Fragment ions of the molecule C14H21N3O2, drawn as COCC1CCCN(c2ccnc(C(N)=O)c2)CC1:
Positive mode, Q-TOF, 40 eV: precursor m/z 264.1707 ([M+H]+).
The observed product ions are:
DOMINANT (30-100%)	189.1394 [C12H17N2+], 151.0874, 121.0771 [C7H9N2+], 107.0612 [C6H7N2+]
INTERMEDIATE (5-30%)	219.1502 [C13H19N2O+], 187.1239 [C12H15N2+], 161.1080 [C10H13N2+], 159.0925 [C10H11N2+], 147.0922 [C9H11N2+], 146.0847 [C9H10N2+], 145.0779 [C9H9N2+], 133.0769 [C8H9N2+]
Ion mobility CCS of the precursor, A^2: 163.8
